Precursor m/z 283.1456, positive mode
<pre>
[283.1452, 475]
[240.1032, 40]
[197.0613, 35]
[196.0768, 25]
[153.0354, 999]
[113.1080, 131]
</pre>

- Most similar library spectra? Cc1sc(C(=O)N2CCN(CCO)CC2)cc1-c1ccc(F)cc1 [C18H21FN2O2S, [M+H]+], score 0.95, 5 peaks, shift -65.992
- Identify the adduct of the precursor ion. [M+H]+
- Candidate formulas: C14H19FN2O3 (+1.3 ppm), C8H20FN6O2P (+4.9 ppm), C14H22N2O2S (-6.6 ppm); 24 CHNOPSFCl formulas within 10 ppm
- Molecular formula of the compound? C14H19FN2O3
- For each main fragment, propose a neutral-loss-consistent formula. 240.1032 C12H15FNO3+, 153.0354 C8H6FO2+, 113.1080 C6H13N2+
- Functional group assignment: amide; alcohol; methoxy; tertiary amine; benzene ring; piperazine; aryl fluoride
- Identify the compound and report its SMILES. COc1ccc(C(=O)N2CCN(CCO)CC2)c(F)c1
- Identified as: 2-[4-(2-fluoro-4-methoxybenzoyl)piperazin-1-yl]ethan-1-ol
- Which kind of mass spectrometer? Bruker timsTOF Pro 2
- Collision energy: 20 eV
- Collision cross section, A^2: 168.1
